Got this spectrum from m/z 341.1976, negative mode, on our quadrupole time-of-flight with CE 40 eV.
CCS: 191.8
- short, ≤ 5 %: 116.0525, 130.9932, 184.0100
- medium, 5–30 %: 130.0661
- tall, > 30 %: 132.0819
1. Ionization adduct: [M-H]-
2. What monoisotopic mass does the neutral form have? 342.2056
3. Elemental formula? C19H26N4O2
4. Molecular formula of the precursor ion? C19H25N4O2-
5. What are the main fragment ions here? 132.0819 C9H10N-, 130.0661 C9H8N-
6. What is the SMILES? O1CCN(C(=O)Nc2cnn(C(C)CC)c2C)C(c2ccccc2)C1
7. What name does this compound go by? N-[1-(butan-2-yl)-5-methyl-1H-pyrazol-4-yl]-3-phenylmorpholine-4-carboxamide
